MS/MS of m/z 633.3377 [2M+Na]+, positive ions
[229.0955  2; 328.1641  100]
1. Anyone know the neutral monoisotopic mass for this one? 305.1739
2. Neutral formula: C16H23N3O3
3. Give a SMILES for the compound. CCC(C)NC(=O)N1CCN(C(=O)c2cccc(O)c2)CC1
4. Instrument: Bruker timsTOF Pro 2
5. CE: 40 eV
6. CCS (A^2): 242.6
